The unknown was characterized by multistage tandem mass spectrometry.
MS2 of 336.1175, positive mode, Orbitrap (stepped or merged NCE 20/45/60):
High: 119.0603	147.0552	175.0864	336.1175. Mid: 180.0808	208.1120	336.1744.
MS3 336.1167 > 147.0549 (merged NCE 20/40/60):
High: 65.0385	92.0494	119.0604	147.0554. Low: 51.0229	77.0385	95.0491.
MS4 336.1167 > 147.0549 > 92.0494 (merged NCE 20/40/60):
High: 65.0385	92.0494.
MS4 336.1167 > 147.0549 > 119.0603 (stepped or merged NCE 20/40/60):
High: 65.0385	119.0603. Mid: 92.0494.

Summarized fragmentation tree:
C19H18N3OS+ -(C11H11NS)-> C8H7N2O+ -(C2HNO)-> C6H6N+
C19H18N3OS+ -(C11H11NS)-> C8H7N2O+ -(CO)-> C7H7N2+
1. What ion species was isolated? [M+H]+
2. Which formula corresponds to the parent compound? C19H17N3OS
3. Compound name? 1-[3-(quinolin-8-ylsulfanyl)propyl]-2,3-dihydro-1H-1,3-benzodiazol-2-one
4. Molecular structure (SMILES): O=c1[nH]c2ccccc2n1CCCSc1cccc2cccnc12
